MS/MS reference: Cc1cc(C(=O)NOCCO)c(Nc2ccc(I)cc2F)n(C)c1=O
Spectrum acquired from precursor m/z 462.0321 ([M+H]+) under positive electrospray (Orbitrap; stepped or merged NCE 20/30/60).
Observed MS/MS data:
above 30% of base peak | 229.078 [C13H10FN2O+]	258.080 [C14H11FN2O2+]
5-30% | 215.062	230.085 [C13H11FN2O+]	257.073 [C14H10FN2O2+]	273.092	384.985 [C14H11FIN2O2+]	399.996 [C14H12FIN3O2+]
